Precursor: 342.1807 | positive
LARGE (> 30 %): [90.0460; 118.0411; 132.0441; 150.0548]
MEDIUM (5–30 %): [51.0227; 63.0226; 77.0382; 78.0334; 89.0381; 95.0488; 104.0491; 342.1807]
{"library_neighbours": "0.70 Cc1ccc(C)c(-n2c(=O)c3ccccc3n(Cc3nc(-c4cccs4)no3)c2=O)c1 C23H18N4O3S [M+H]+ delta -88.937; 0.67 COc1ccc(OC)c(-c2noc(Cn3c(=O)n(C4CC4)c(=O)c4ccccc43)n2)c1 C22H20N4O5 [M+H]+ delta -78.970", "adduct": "[M+H]+", "formula": "C19H23N3O3", "smiles": "CCCCN(Cc1ccc(C(=O)NO)cc1)C(=O)Nc1ccccc1", "name": "Nexturastat A", "instrument": "Orbitrap ID-X, MSn scans merged into one pseudo-MS2", "collision_energy": "stepped or merged NCE 20/30/40/60"}
